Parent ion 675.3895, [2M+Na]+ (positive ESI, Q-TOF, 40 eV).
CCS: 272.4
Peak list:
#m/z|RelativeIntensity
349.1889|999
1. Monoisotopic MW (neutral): 326.1994
2. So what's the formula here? C20H26N2O2
3. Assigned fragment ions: 349.1889 C20H26N2NaO2+
